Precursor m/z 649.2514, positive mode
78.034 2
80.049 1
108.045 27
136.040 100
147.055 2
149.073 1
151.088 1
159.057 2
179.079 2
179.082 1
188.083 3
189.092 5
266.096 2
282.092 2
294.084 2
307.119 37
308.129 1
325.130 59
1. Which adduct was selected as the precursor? [2M+H]+
2. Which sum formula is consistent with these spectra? C17H16N4O3
3. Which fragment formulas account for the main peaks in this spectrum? 325.130 C17H17N4O3+; 307.119 C17H15N4O2+; 188.083 C10H10N3O+; 136.040 C7H6NO2+; 108.045 C6H6NO+
4. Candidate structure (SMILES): CN(Cc1nc2ccccc2c(=O)[nH]1)C(=O)c1ccn(C)c(=O)c1
5. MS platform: Bruker timsTOF Pro 2
6. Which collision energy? 60 eV
7. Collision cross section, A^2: 235.7
